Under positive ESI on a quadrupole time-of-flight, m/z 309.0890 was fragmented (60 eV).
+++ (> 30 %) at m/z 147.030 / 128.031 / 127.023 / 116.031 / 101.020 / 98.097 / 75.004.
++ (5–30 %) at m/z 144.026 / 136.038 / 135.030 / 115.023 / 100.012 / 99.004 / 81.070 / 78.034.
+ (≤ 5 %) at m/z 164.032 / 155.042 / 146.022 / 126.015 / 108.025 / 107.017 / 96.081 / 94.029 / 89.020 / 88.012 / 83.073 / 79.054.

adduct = [M+H]+
neutral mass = 308.0806
formula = C12H15F3N2O2S
groups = sulfonamide, pyridine, pyrrolidine, trifluoromethyl
smiles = n1cc(S(=O)(=O)N2CC(C)C(C)C2)ccc1C(F)(F)F
